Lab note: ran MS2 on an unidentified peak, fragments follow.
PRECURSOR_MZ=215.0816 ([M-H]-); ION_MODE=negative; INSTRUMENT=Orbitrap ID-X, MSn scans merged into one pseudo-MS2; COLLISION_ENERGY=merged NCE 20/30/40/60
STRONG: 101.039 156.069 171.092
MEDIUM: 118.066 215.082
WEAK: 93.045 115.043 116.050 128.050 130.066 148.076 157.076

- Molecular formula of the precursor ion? C12H11N2O2-
- Neutral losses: CO2 (carbon dioxide) to 171.092
- Provide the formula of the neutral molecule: C12H12N2O2
- Functional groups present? carboxylic acid; benzene ring; pyrazole
- Structural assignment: Cc1nn(CC(=O)O)cc1-c1ccccc1
